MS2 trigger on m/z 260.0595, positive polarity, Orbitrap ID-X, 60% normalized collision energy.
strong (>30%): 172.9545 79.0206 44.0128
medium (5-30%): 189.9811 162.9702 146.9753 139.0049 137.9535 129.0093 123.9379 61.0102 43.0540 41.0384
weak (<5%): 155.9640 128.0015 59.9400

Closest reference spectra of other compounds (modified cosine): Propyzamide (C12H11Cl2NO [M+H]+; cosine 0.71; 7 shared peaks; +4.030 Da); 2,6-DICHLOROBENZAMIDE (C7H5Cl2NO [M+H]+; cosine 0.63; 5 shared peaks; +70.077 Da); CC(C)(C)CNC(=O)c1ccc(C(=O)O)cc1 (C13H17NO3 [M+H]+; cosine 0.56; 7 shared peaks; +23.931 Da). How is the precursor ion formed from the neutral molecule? [M+H]+. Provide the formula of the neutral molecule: C12H15Cl2NO. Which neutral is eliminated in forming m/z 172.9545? C5H13N. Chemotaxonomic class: Benzenoids > Benzene and substituted derivatives > Benzoic acids and derivatives. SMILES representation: CCCC(C)NC(=O)c1ccc(Cl)c(Cl)c1.
